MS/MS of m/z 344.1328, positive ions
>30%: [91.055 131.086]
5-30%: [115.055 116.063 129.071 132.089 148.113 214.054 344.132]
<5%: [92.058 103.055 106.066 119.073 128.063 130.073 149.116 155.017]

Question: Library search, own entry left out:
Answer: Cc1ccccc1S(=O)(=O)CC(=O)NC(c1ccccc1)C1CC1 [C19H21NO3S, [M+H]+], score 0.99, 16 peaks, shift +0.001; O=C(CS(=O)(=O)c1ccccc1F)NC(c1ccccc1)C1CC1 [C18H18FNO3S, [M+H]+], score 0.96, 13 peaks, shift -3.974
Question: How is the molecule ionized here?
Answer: [M+H]+
Question: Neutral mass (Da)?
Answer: 343.1242
Question: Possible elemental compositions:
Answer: C13H27Cl2N3OS (+1.0 ppm), C19H21NO3S (+3.8 ppm), C11H25N3O5S2 (+5.7 ppm); 57 CHNOPSFCl formulas within 10 ppm
Question: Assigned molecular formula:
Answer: C19H21NO3S
Question: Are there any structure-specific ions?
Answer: 91.055 = benzyl/tropylium
Question: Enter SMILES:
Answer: Cc1cccc(S(=O)(=O)CC(=O)NC(c2ccccc2)C2CC2)c1
Question: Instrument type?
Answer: Bruker timsTOF Pro 2
Question: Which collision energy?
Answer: 20/40/60 eV combined
Question: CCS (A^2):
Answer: 183.7
